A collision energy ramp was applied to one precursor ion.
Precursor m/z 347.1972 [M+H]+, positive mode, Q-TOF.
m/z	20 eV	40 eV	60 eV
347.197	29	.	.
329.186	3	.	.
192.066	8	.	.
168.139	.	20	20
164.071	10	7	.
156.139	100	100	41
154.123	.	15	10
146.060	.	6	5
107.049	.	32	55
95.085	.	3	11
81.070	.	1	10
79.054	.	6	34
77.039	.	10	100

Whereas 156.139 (C9H18NO+) is the most intense fragment under gentle conditions, 77.039 (C6H5+) prevails under harsh ones.
Which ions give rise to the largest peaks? 168.139 C10H18NO+, 156.139 C9H18NO+, 154.123 C9H16NO+, 107.049 C7H7O+, 95.085 C7H11+, 81.070 C6H9+, 79.054 C6H7+, 77.039 C6H5+
Write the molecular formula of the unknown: C19H26N2O4
Predicted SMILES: O=C(COc1ccccc1)NCC(=O)N1CCC(C2CCOCC2)C1
